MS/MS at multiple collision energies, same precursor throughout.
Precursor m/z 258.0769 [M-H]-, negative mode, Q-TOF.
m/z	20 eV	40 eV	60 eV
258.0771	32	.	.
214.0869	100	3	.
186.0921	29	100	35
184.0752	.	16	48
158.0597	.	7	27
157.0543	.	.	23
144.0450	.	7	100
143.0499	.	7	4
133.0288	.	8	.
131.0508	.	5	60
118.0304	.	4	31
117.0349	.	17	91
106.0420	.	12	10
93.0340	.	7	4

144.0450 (C9H6NO-) becomes the base peak at high energy, while 214.0869 (C13H12NO2-) holds that role at low energy.
Exercise: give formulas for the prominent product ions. 214.0869 C13H12NO2-; 186.0921 C12H12NO-; 157.0543 C10H7NO-; 144.0450 C9H6NO-; 117.0349 C8H5O-. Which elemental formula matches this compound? C14H13NO4. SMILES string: O=C(O)C1CCCN1C(=O)c1coc2ccccc12.
